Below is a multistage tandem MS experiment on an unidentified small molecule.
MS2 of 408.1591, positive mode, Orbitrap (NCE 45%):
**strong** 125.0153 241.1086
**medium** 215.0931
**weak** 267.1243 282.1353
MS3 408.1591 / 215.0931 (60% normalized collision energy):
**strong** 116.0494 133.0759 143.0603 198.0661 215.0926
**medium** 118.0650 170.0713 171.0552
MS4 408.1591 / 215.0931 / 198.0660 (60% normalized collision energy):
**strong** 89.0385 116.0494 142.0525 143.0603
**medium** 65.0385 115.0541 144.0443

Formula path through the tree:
C22H23ClN5O+, minus C11H12ClN gives C11H11N4O+, minus H3N gives C11H8N3O+
Anyone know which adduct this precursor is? [M+H]+
Proposed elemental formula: C22H22ClN5O
Which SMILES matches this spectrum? Cc1cc(C)c2c(n1)oc1c(N3CCN(Cc4ccc(Cl)cc4)CC3)ncnc12
